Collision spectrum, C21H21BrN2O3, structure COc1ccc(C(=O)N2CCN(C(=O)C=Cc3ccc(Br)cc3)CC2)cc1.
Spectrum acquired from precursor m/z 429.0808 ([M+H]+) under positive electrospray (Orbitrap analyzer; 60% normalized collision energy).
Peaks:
strong (>30%): 135.0441
medium (5-30%): 208.9601 180.9651 125.0597 102.0464 95.0490
weak (<5%): 130.0414 92.0257
